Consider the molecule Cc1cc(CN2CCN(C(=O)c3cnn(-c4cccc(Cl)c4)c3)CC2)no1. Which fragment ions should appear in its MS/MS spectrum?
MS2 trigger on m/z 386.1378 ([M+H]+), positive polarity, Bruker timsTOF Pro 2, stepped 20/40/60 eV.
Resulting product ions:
111.000  4 | 138.011  3 | 142.053  6 | 150.011  6
177.022  2 | 178.006  3 | 180.113  2 | 205.017  100
248.059  3 | 303.101  6 | 343.096  2 | 386.139  27
CCS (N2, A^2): 204.1
